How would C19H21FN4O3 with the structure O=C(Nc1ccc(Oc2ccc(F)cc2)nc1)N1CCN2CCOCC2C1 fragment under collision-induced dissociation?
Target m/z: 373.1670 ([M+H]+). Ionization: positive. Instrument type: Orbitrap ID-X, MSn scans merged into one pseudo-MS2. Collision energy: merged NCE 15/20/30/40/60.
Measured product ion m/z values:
42.0339 3
44.0495 5
45.0335 5
56.0494 13
58.0650 5
70.0650 11
76.0181 2
82.0287 7
86.0599 3
99.0916 4
100.0756 8
119.0240 4
137.0346 14
141.1022 5
143.1178 100
231.0566 37
